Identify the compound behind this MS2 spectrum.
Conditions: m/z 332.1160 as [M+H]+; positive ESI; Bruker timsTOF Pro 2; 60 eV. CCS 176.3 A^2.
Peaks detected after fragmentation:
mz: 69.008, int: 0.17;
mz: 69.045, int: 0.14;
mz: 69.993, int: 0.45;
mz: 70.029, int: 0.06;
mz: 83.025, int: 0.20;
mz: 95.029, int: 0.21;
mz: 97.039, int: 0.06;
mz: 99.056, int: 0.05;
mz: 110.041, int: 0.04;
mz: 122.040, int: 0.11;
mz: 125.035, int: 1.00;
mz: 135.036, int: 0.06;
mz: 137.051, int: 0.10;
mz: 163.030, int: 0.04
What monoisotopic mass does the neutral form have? 331.1081. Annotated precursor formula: C15H15FN5O3+. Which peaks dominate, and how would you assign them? 137.051 C7H6FN2+; 135.036 C7H4FN2+; 125.035 C5H5N2O2+; 97.039 C4H5N2O+; 95.029 C6H4F+; 70.029 C3H4NO+; 69.045 C3H5N2+; 69.008 C2HN2O+. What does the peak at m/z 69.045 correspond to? C3H5N2+. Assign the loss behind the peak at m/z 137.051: C8H9N3O3. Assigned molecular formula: C15H14FN5O3. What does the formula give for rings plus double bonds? 11. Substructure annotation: urea, benzene ring, aryl fluoride. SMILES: Cc1cc(NC(=O)NC(C)c2nc(-c3ccc(F)cc3)no2)no1.
